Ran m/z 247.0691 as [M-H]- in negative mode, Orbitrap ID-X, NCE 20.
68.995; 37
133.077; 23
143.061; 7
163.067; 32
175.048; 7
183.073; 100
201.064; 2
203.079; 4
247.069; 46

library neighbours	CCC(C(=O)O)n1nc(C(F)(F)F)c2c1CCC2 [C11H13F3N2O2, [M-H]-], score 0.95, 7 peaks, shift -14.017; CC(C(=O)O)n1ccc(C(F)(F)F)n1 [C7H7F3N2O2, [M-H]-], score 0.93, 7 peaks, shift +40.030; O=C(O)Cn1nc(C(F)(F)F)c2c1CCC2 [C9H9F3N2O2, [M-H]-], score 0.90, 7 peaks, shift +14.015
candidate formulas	C15H14ClF (-1.7 ppm), C8H8N8O2 (-2.6 ppm), C7H12N4O6 (+2.8 ppm), C10H11F3N2O2 (-3.6 ppm); 8 CHNOPSFCl formulas within 5 ppm
formula	C10H11F3N2O2
fragments	203.079 C9H10F3N2-, 183.073 C9H9F2N2-, 175.048 C7H6F3N2-, 163.067 C9H8FN2-, 143.061 C9H7N2-, 133.077 C8H9N2-, 68.995 CF3-
smiles	CC(C(=O)O)n1nc(C(F)(F)F)c2c1CCC2
